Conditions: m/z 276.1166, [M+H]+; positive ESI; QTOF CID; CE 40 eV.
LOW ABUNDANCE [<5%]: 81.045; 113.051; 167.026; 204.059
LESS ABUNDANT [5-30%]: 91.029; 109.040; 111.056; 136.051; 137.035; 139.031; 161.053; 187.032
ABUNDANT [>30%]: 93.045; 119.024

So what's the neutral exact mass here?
275.1081
Which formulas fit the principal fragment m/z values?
187.032 C7H5F2N2O2+, 161.053 C6H7F2N2O+, 139.031 C6H4FN2O+, 119.024 C6H3N2O+, 93.045 C5H5N2+
The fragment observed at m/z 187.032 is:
C7H5F2N2O2+
Anyone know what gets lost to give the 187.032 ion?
C4H11NO
Molecular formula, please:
C11H15F2N3O3
Sum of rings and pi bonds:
5
Identify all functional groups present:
alcohol; urea; pyridine
Putative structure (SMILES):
CC(C)(CO)NC(=O)Nc1ccc(OC(F)F)nc1
